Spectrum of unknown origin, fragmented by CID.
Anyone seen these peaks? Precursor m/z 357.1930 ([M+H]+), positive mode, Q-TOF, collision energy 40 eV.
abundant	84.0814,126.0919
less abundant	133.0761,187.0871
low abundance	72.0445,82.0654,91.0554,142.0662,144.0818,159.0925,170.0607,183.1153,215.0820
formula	C19H24N4O3
groups	amide; benzene ring; piperidine
smiles	CC(=O)N1CCC(NC(=O)CCc2nc(-c3ccc(C)cc3)no2)CC1
